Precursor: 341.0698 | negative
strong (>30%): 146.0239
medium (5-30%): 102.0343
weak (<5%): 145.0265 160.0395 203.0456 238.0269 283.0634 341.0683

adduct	[M-H]-
formula	C18H15ClN2O3
precursor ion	C18H14ClN2O3-
rdbe	12
smiles	N#Cc1ccc(C(=O)OCC(=O)NCCc2ccc(Cl)cc2)cc1
instrument	Orbitrap ID-X
collision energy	NCE 20%
